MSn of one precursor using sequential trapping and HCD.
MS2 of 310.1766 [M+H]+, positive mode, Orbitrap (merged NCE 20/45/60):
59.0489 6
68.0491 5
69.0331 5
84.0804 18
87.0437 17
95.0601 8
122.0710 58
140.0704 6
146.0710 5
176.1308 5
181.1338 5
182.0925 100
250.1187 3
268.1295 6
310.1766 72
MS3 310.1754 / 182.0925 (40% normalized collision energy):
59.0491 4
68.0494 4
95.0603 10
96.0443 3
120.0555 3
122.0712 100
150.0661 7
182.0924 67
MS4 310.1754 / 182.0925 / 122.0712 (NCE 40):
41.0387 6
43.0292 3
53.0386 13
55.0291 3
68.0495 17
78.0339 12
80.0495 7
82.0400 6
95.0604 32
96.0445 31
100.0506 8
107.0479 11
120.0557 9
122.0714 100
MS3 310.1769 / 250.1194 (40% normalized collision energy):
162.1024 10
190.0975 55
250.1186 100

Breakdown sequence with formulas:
C15H24N3O4+, minus C7H12O2 gives C8H12N3O2+, minus C2H4O2 gives C6H8N3+
C15H24N3O4+, minus C3H8O gives C12H16N3O3+
{"formula": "C15H23N3O4", "smiles": "COC(=O)C1CCn2c(nnc2C2(OC(C)C)CCOC2)C1"}
